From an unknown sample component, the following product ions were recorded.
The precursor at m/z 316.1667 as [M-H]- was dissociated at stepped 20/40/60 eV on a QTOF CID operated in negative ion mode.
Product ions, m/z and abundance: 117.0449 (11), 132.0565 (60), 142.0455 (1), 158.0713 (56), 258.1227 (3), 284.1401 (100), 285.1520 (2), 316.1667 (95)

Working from [M-H]-: M = 316.1667 + 1.0073 = 317.1740 Da.
Formula: C17H23N3O3, +0.1 ppm, RDBE 8 (one of 22 candidates at 10 ppm).
The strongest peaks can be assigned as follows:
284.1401 C16H18N3O2-, loss of methanol (CH4O)
258.1227 C14H16N3O2-, loss of C3H6O
158.0713 C9H8N3-, loss of C8H14O3
132.0565 C7H6N3-, loss of C10H16O3
117.0449 C7H5N2-, loss of C10H17NO3
The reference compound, COCCn1c(NC(=O)C2CCC(O)CC2)nc2ccccc21, has the formula C17H23N3O3.
